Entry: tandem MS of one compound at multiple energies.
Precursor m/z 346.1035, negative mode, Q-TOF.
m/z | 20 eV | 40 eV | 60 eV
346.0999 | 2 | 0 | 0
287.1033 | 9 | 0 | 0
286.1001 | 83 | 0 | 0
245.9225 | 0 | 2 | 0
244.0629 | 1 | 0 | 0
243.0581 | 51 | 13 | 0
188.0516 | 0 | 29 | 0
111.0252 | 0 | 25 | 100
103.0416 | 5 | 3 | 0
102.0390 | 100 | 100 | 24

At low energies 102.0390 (C4H8NS-) dominates the spectrum; 111.0252 (C6H4FO-) does so at high energies.
Adduct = [M-H]-
Fragments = 286.1001 C15H13FN3O2-; 243.0581 C13H8FN2O2-; 188.0516 C11H7FNO-; 111.0252 C6H4FO-; 102.0390 C4H8NS-
Formula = C17H18FN3O2S
Smiles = S1CCN(C(=O)NCc2ccc(Oc3ccc(F)cc3)nc2)CC1
